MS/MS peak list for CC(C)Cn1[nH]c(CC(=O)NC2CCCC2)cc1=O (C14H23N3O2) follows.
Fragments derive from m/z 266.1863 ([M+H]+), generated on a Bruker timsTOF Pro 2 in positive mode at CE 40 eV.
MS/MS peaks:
97.041 100 C4H5N2O+
111.056 6 C5H7N2O+
124.051 19 C5H6N3O+
125.035 27 C5H5N2O2+
153.103 36 C8H13N2O+
181.098 6 C9H13N2O2+
